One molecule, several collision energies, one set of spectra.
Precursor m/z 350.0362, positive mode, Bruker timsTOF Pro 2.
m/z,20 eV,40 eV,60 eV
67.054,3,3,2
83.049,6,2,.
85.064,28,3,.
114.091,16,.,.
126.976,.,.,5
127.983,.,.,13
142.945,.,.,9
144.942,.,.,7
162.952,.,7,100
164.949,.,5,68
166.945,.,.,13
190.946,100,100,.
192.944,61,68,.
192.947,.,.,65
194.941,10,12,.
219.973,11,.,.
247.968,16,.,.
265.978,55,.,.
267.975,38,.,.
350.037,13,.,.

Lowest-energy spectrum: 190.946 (C7H2Cl2FO+) on top. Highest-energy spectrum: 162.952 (C6H2Cl2F+) on top.
Which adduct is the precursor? [M+H]+. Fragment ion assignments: 265.978 C9H7Cl2FNO3+; 247.968 C9H5Cl2FNO2+; 219.973 C8H5Cl2FNO+; 190.946 C7H2Cl2FO+; 162.952 C6H2Cl2F+; 127.983 C6H2ClF+; 114.091 C6H12NO+; 85.064 C5H9O+. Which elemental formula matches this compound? C14H14Cl2FNO4. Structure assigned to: 2-[1-(2,4-dichloro-5-fluorophenyl)-N-(oxan-4-yl)formamido]acetic acid. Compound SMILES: O=C(O)CN(C(=O)c1cc(F)c(Cl)cc1Cl)C1CCOCC1.
